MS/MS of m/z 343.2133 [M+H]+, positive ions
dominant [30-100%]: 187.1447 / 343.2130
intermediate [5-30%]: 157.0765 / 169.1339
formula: C19H26N4O2
fragments: 187.1447 C9H19N2O2+; 169.1339 C9H17N2O+; 157.0765 C10H9N2+
smiles: CN(C)C(=O)CC1(O)CCCN(Cc2c[nH]nc2-c2ccccc2)C1
instrument: Bruker timsTOF Pro 2
collision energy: 20 eV
ccs: 180.0
